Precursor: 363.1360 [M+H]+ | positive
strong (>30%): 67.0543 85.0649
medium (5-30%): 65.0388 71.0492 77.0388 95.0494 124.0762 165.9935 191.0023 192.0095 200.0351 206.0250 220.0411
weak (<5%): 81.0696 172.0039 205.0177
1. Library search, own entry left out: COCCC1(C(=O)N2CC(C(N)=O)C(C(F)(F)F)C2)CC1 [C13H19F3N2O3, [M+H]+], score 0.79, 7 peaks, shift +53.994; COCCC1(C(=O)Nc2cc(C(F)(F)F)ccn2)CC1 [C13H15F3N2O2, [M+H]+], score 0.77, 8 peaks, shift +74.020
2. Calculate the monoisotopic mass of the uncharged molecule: 362.1276
3. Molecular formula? C16H21F3N2O2S
4. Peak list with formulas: 220.0411 C9H9F3NS+; 124.0762 C7H10NO+; 95.0494 C6H7O+; 85.0649 C5H9O+; 67.0543 C5H7+
5. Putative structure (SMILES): COCCC1(C(=O)N2CCC(c3nc(C(F)(F)F)cs3)CC2)CC1
6. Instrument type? Bruker timsTOF Pro 2
7. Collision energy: 60 eV
8. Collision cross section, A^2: 179.1
